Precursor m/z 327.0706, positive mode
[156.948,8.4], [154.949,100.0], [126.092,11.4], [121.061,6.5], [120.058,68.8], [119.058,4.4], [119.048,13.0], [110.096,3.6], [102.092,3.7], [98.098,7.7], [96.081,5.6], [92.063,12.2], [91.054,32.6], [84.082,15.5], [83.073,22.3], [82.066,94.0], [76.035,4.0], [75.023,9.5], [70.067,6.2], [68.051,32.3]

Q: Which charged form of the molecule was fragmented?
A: [M+H]+
Q: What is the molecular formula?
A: C14H19BrN2O2
Q: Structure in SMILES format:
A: CC(Oc1cccc(Br)c1)C(=O)N1CCC(CN)C1
Q: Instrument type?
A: Bruker timsTOF Pro 2
Q: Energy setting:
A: 60 eV
Q: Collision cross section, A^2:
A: 160.1
